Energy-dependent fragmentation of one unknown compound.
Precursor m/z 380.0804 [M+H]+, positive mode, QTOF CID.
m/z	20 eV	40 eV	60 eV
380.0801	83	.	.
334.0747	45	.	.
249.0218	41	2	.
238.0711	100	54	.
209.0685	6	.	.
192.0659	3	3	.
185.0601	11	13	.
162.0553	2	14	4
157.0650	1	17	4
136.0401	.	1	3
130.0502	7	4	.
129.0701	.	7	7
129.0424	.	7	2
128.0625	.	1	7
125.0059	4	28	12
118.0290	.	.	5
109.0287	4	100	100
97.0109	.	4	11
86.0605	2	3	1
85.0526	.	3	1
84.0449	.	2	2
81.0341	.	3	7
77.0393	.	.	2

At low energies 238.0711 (C11H12NO5+) dominates the spectrum; 109.0287 (C6H5O2+) does so at high energies.
Annotate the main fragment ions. 334.0747 C16H16NO5S+; 249.0218 C12H9O4S+; 238.0711 C11H12NO5+; 162.0553 C9H8NO2+; 125.0059 C6H5OS+; 109.0287 C6H5O2+; 97.0109 C5H5S+. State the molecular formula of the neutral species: C17H17NO7S. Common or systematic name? 4-{3-[(benzenesulfonyl)methyl]furan-2-carbonyl}morpholine-2-carboxylic acid. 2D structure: O=C(O)C1CN(C(=O)c2occc2CS(=O)(=O)c2ccccc2)CCO1.
